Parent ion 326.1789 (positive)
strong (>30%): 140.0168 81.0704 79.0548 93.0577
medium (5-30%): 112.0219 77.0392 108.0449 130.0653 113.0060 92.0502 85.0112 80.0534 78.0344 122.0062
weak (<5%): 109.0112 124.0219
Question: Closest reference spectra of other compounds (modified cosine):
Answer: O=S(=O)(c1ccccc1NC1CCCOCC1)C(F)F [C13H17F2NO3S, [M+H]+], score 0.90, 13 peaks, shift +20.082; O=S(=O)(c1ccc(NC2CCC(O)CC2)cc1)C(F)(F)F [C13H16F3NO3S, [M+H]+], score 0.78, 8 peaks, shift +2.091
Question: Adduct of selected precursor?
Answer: [M+H]+
Question: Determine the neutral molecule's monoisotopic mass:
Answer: 325.1712
Question: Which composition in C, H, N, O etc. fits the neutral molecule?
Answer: C17H27NO3S
Question: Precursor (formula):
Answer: C17H28NO3S+
Question: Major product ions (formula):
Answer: 140.0168 C6H6NOS+, 112.0219 C5H6NS+, 93.0577 C6H7N+, 81.0704 C6H9+, 79.0548 C6H7+
Question: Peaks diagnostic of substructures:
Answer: 77.0392 = phenyl
Question: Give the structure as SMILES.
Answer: CCS(=O)(=O)c1ccccc1NC1CCC(OC(C)C)CC1
Question: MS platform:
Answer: Bruker timsTOF Pro 2
Question: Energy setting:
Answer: 60 eV
Question: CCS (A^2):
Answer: 174.4
